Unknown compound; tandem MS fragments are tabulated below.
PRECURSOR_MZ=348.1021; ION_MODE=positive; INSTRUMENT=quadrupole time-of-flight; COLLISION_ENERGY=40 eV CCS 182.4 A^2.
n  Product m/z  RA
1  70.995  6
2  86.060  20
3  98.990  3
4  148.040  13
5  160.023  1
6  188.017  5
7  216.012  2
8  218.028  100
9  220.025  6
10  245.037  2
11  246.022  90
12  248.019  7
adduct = [M+H]+
neutral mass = 347.0940
formula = C16H17N3O4S
groups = amide, benzene ring, thiazole
smiles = NC(=O)CCCNC(=O)Cc1csc(-c2ccc3c(c2)OCO3)n1
